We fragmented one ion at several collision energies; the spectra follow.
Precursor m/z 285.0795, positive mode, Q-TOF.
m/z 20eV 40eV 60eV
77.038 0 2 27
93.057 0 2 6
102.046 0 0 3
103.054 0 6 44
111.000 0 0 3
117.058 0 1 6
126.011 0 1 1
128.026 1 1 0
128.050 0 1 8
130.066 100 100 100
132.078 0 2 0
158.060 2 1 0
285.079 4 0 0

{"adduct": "[M+H]+", "formula": "C16H13ClN2O", "smiles": "c1ccc(NC(=O)Cc2c[nH]c3ccccc23)cc1Cl"}
